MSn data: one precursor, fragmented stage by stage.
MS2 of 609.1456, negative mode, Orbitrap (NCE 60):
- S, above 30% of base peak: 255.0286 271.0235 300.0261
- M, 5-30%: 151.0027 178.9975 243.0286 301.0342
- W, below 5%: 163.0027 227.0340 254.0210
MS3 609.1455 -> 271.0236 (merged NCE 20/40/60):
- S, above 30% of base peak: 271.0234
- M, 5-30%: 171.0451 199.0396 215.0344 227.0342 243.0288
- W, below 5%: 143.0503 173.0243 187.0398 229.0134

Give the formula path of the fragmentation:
C27H29O16- -(C13H22O10)-> C14H7O6-
Which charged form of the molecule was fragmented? [M-H]-
Formula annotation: C27H30O16
Assigned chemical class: Phenylpropanoids and polyketides > Flavonoids > Flavonoid glycosides
Structural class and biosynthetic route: Shikimates and Phenylpropanoids > Flavonoids
Putative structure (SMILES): c1(=O)c(OC2OC(COC3OC(C)C(O)C(O)C3O)C(O)C(O)C2O)c(-c2ccc(O)c(O)c2)oc2cc(O)cc(O)c12
Molecule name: RUTIN
Known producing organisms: Hypericum perforatum, Styphnolobium japonicum, Vitis vinifera and 667 more
